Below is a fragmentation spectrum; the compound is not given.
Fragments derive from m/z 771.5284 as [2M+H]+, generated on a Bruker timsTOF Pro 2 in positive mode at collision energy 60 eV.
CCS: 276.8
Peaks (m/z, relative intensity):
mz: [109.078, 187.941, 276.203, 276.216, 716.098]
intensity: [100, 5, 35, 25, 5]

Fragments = 109.078 C6H9N2+
Formula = C20H31N7O
Rdbe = 9
Smiles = CCn1cc(CN(C(=O)c2nc(C)c(C)c(N3CCC(N)C3)n2)C(C)C)cn1
